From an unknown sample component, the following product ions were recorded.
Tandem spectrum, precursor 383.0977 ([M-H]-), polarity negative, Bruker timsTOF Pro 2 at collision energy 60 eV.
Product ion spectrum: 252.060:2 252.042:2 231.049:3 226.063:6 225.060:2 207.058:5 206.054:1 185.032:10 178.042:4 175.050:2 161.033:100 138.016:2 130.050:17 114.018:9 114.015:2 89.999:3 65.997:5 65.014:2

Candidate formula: C16H15F3N4O4. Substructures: carboxylic acid; amide; pyridine; morpholine; pyrazole; trifluoromethyl. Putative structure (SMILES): Cc1c(C(=O)N2CCOC(C(=O)O)C2)cnn1-c1ccc(C(F)(F)F)cn1. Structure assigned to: 4-{5-methyl-1-[5-(trifluoromethyl)pyridin-2-yl]-1H-pyrazole-4-carbonyl}morpholine-2-carboxylic acid.
